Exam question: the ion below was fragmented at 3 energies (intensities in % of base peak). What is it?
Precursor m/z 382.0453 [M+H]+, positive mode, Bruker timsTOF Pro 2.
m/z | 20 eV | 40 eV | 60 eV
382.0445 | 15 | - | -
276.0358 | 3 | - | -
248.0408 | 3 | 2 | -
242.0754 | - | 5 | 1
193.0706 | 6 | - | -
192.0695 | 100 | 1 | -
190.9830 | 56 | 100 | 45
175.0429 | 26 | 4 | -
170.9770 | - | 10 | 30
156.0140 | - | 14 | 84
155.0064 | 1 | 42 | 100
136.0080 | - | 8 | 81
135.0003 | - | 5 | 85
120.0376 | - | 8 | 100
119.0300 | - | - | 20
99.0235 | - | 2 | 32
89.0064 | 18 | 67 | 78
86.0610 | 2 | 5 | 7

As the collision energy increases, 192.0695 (C7H14NO3S+) gives way to 155.0064 (C8H5ClF+) as the dominant ion.
formula: C15H18Cl2FNO3S
smiles: CC(NC(=O)C(C)(C)S(=O)(=O)C1CC1)c1c(Cl)ccc(F)c1Cl
name: 2-(cyclopropanesulfonyl)-N-[1-(2,6-dichloro-3-fluorophenyl)ethyl]-2-methylpropanamide
